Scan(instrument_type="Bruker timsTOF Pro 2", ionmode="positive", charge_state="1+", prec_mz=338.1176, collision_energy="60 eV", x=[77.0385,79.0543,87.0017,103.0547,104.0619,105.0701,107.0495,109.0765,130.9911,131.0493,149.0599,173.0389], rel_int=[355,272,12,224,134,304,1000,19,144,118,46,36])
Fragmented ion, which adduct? [M+H]+
Mass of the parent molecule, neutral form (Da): 337.1096
Best-matching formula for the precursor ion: C15H20N3O4S+
Assign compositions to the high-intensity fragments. 131.0493 C9H7O+, 130.9911 C3H3N2O2S+, 107.0495 C7H7O+, 105.0701 C8H9+, 104.0619 C8H8+, 103.0547 C8H7+, 79.0543 C6H7+, 77.0385 C6H5+
Composition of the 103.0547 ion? C8H7+
Name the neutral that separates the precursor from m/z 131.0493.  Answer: C6H13N3O3S
Substructure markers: 77.0385 = phenyl
Anyone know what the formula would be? C15H19N3O4S
How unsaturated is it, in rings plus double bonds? 8
Contained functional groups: carboxylic acid, sulfonamide, benzene ring, imidazole
What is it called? 2-(4-{[1-(propan-2-yl)-1H-imidazole-4-sulfonamido]methyl}phenyl)acetic acid
Inferred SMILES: CC(C)n1cnc(S(=O)(=O)NCc2ccc(CC(=O)O)cc2)c1
